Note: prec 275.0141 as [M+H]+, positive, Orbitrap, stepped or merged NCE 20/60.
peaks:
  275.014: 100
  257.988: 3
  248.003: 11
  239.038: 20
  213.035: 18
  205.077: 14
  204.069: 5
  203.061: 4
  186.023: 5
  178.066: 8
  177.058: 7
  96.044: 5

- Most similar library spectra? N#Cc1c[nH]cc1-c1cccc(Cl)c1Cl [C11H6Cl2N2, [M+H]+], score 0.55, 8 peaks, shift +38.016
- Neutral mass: 274.0065
- Formula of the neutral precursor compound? C14H8Cl2N2
- Parent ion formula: C14H9Cl2N2+
- Major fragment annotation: 248.003 C13H8Cl2N+; 239.038 C14H8ClN2+; 213.035 C13H8ClN+; 205.077 C14H9N2+; 204.069 C14H8N2+; 203.061 C14H7N2+; 178.066 C13H8N+; 177.058 C13H7N+
- Compound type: Benzene and substituted derivatives / Halobenzenes
- SMILES: c1ccc(C(C#N)=Cc2cc(Cl)cc(Cl)c2)cn1
